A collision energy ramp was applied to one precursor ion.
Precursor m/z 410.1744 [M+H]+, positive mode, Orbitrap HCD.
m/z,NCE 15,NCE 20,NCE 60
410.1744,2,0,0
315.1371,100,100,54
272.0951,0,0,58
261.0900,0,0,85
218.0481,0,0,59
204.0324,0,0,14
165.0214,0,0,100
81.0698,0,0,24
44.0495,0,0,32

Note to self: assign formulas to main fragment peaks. 315.1371 C17H20ClN4+; 272.0951 C15H15ClN3+; 261.0900 C13H14ClN4+; 218.0481 C11H9ClN3+; 204.0324 C10H7ClN3+; 81.0698 C6H9+; 44.0495 C2H6N+. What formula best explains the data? C22H24ClN5O. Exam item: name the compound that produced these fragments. Balovaptan. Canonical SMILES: CN1Cc2cc(Cl)ccc2-n2c(nnc2C2CCC(Oc3ccccn3)CC2)C1.
